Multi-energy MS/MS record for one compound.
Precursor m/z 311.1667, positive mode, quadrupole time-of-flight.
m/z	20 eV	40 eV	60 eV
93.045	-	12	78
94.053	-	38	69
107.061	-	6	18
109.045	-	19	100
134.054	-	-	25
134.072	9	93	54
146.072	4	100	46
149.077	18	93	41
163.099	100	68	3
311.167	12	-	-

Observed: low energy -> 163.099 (C8H11N4+) base peak; high energy -> 109.045 (C7H6F+) base peak.
Adduct	[M+H]+
Formula	C18H19FN4
Smiles	c1(F)ccc2c(c1)CCCC2NCCc1nnc2ccccn12
Name	6-fluoro-N-(2-{[1,2,4]triazolo[4,3-a]pyridin-3-yl}ethyl)-1,2,3,4-tetrahydronaphthalen-1-amine
